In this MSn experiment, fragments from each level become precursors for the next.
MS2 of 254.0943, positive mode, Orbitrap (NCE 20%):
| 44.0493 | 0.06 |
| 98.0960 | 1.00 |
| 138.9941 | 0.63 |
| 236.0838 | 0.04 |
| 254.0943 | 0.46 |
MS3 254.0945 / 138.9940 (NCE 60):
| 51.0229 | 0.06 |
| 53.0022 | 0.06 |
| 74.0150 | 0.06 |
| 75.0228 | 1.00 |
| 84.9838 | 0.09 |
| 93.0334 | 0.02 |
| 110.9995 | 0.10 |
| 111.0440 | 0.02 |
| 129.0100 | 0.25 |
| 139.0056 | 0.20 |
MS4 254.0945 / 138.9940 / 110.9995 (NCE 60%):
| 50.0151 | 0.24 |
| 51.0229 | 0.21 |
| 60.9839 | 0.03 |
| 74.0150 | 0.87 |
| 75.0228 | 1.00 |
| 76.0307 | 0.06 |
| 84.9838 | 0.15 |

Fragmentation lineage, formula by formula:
C13H17ClNO2+, minus C6H13NO gives C7H4ClO+, minus CO gives C6H4Cl+
- Adduct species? [M+H]+
- Identify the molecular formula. C13H16ClNO2
- Which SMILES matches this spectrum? c1cc(Cl)ccc1C(=O)N1CCCCC1CO
